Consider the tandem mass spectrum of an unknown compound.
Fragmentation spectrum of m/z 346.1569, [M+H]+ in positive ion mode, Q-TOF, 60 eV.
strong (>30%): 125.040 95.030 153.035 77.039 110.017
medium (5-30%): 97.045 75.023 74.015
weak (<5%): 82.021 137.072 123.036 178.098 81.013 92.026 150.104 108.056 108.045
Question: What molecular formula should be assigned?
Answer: C18H20FN3O3
Question: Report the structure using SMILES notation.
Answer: COc1ccc(N2CCN(C(=O)c3ccc(F)c(OC)c3)CC2)nc1
